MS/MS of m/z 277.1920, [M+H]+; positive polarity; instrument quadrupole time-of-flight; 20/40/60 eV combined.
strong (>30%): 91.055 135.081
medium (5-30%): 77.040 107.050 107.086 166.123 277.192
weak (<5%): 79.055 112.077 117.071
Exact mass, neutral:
276.1838
Which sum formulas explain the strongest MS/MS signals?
166.123 C10H16NO+, 135.081 C9H11O+, 107.086 C8H11+, 107.050 C7H7O+, 91.055 C7H7+, 79.055 C6H7+, 77.040 C6H5+
What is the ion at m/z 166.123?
C10H16NO+
Fragment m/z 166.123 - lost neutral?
C6H9NO
Any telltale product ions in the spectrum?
91.055 = benzyl/tropylium, 77.040 = phenyl
What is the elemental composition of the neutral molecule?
C16H24N2O2
RDBE:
6
Structure, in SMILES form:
CCOc1ccccc1CN(C)C(=O)C1CCCC1N
